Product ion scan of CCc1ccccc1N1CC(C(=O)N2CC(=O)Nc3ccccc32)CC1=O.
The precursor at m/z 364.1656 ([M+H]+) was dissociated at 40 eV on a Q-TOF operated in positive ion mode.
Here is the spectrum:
118.066(6%) <C8H8N+> | 119.073(39%) <C8H9N+> | 134.097(100%) <C9H12N+>
Collision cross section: 186.8
